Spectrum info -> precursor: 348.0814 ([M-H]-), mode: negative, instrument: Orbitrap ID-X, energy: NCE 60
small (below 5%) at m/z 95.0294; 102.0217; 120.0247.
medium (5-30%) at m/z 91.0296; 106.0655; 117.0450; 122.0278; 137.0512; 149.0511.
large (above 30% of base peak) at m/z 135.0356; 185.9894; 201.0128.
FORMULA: C16H16FN3O3S
SMILES: Cc1ccccc1NC(=O)CN1c2cc(F)ccc2N(C)S1(=O)=O
